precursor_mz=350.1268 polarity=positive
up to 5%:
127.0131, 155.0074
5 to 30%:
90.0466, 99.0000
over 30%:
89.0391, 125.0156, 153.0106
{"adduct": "[M+H]+", "neutral_mass": "349.1193", "formula": "C17H20ClN3O3", "fragments": "153.0106 C8H6ClO+, 125.0156 C7H6Cl+, 90.0466 C7H6+, 89.0391 C7H5+", "rdbe": "9", "smiles": "C1COC(c2nnc(C(C)C)o2)CN1C(=O)c1ccc(C)cc1Cl", "instrument": "Bruker timsTOF Pro 2", "collision_energy": "60 eV", "ccs": "179.2"}
